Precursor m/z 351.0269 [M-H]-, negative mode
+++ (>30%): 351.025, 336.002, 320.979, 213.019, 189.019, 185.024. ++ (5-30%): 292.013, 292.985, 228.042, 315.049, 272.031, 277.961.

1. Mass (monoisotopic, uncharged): 352.0350
2. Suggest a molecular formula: C16H13ClO7
3. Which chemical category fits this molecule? Isocoumarins and derivatives
4. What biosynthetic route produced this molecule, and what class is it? Shikimates and Phenylpropanoids / Coumarins
5. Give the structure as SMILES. COC1=C(Cl)C(C)(O)c2c(oc(=O)c3c(O)cc(OC)cc23)C1=O
6. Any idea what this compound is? (1R)-2-chloro-1,7-dihydroxy-3,9-dimethoxy-1-methylbenzo[c]chromene-4,6-dione
7. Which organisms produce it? Rhizopycnis vagum
8. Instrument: Orbitrap ID-X
9. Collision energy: NCE 20/30/60 merged
